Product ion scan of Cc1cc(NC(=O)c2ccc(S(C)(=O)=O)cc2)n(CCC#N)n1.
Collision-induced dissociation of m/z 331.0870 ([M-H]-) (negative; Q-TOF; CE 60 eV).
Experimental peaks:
Strong (30-100%): m/z 122.036 [C5H4N3O-]
Medium (5-30%): m/z 199.075,139.994,78.986 [CH3O2S-],155.017 [C7H7O2S-],76.032 [C6H4-]
Weak (0-5%): m/z 63.963 [O2S-]
CCS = 182.2
